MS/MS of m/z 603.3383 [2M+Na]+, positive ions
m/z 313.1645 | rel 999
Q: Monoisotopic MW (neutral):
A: 290.1743
Q: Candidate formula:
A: C15H22N4O2
Q: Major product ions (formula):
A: 313.1645 C15H22N4NaO2+
Q: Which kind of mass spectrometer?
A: Bruker timsTOF Pro 2
Q: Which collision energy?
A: 20 eV
Q: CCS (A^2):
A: 248.4
